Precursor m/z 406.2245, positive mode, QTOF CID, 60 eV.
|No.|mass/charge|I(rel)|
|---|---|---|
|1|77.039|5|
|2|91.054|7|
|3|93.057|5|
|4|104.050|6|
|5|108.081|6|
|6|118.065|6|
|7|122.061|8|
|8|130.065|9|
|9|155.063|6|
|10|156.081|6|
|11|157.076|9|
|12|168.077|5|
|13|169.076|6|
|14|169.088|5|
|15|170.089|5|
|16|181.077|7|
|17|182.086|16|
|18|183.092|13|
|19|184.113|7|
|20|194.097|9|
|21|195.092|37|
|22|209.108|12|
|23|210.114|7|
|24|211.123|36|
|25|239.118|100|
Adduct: [M+H]+
Formula: C23H27N5O2
Smiles: Cc1noc(C2CCCN(C(=O)c3nn(-c4ccccc4)c4c3CCCCC4)C2)n1
Name: 3-(3-methyl-1,2,4-oxadiazol-5-yl)-1-{1-phenyl-1H,4H,5H,6H,7H,8H-cyclohepta[c]pyrazole-3-carbonyl}piperidine
